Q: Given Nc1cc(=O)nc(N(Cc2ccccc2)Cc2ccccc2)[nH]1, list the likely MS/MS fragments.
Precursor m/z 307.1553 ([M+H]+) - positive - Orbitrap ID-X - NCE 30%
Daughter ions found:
m/z                  RelativeIntensity
91.0537              100
307.1553             27
215.0923             7
181.1007             7
139.0609             4
229.1079             2
